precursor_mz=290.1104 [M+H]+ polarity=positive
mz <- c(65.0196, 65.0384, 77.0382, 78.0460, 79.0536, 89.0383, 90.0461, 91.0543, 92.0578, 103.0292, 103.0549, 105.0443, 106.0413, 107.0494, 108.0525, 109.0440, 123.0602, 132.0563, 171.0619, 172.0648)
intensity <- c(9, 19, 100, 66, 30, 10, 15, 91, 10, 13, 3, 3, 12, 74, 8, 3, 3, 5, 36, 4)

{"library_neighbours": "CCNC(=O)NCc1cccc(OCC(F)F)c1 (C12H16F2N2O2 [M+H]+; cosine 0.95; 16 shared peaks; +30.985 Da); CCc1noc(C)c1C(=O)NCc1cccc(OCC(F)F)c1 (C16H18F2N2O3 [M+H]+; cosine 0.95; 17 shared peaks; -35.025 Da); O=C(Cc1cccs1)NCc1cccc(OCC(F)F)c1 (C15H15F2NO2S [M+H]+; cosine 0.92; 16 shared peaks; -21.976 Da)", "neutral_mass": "289.1027", "formula": "C15H13F2N3O", "fragments": "171.0619 C9H9F2O+; 107.0494 C7H7O+; 103.0292 C6H3N2+; 91.0543 C7H7+; 89.0383 C7H5+; 79.0536 C6H7+; 77.0382 C6H5+; 65.0384 C5H5+", "smiles": "N#Cc1ccnc(NCc2cccc(OCC(F)F)c2)c1", "instrument": "Bruker timsTOF Pro 2", "collision_energy": "60 eV", "ccs": "165.1"}
